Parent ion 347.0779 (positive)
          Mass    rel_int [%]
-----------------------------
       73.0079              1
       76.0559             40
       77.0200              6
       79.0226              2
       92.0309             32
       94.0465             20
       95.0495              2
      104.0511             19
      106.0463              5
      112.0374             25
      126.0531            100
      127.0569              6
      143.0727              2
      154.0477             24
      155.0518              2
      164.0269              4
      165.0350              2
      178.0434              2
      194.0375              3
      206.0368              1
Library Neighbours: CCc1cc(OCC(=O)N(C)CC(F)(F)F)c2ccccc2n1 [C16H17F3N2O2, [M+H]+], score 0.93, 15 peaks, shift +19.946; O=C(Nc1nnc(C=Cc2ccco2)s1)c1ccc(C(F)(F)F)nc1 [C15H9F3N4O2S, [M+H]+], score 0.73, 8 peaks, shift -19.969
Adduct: [M+H]+
Neutral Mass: 346.0696
Formula: C15H14ClF3N2O2
Precursor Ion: C15H15ClF3N2O2+
Groups: amide; benzene ring; pyridine; trifluoromethyl; aryl chloride
Smiles: Cc1cc(OCC(=O)N(C)CC(F)(F)F)c2cc(Cl)ccc2n1
Name: 2-[(6-chloro-2-methylquinolin-4-yl)oxy]-N-methyl-N-(2,2,2-trifluoroethyl)acetamide
Instrument: Bruker timsTOF Pro 2
Collision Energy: 60 eV
Ccs: 173.8
